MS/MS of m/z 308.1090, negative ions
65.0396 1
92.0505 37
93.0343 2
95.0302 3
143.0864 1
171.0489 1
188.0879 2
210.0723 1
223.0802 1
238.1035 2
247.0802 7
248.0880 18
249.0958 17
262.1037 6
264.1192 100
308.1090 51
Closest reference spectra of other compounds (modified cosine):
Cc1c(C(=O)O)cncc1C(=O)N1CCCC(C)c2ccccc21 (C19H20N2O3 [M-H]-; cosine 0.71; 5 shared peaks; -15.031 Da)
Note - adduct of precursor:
[M-H]-
Write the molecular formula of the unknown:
C19H16FNO2
Structure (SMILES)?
c1cc(F)ccc1-c1cc(O)c(CC)c(=O)n1-c1ccccc1
Instrument:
Orbitrap ID-X, MSn scans merged into one pseudo-MS2
Which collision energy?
merged NCE 20/40/45/60
